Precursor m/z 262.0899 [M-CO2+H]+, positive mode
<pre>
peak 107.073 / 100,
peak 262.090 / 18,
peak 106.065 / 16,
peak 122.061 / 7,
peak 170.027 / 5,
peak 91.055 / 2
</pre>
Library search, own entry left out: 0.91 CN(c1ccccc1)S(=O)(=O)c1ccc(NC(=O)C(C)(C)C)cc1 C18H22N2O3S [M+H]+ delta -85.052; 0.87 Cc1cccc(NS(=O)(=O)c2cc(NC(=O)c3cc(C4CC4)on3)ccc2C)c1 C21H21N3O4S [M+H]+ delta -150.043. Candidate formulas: C15H15NO4S (+0.9 ppm), C8H18ClFN3O4P (+5.6 ppm), C7H11F4N5O4 (-7.4 ppm), C8H20NO7PS (+8.7 ppm), C15H16ClN3S (-9.5 ppm); 53 CHNOPSFCl formulas within 10 ppm. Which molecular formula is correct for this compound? C15H15NO4S. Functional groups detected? carboxylic acid; aniline nitrogen; sulfonamide; benzene ring. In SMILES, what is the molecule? Cc1ccc(S(=O)(=O)N(C)c2ccc(C(=O)O)cc2)cc1. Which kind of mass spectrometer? Bruker timsTOF Pro 2. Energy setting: 20 eV. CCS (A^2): 157.3.
